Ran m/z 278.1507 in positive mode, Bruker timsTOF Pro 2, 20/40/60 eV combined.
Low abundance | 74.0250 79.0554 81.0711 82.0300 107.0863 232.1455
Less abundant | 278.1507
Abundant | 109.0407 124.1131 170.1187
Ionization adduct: [M+H]+
Precursor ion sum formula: C14H20N3O3+
Q: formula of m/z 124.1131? C8H14N+
Top-ranked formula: C14H19N3O3
Predicted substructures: carboxylic acid; amide; pyrrolidine; pyrazole
Q: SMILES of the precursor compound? Cc1[nH]ncc1C(=O)N1C(C(=O)O)CC2CCCCC21
